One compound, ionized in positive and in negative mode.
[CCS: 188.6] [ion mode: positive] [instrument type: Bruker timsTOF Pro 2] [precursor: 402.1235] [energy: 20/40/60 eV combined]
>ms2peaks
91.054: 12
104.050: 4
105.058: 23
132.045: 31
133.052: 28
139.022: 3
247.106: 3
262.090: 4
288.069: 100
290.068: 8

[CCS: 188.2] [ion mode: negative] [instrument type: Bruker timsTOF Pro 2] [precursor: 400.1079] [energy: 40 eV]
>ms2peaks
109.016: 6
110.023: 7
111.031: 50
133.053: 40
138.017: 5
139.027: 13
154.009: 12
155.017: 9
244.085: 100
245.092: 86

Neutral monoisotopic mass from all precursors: 401.1162 from 402.1235 as [M+H]+; 401.1152 from 400.1079 as [M-H]-.
{"formula": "C18H19N5O4S", "fragments": "from the [M-H]- precursor, 244.085 C11H10N5O2-, 155.017 C7H7O2S-, 139.027 C4H3N4O2-, 111.031 C3H3N4O-", "name": "4-(N-methyl-4-methylbenzenesulfonamido)-N-[(5-oxo-4,5-dihydro-1H-1,2,4-triazol-3-yl)methyl]benzamide", "smiles": "N(C)(c1ccc(C(=O)NCc2n[nH]c(=O)[nH]2)cc1)S(=O)(=O)c1ccc(C)cc1"}
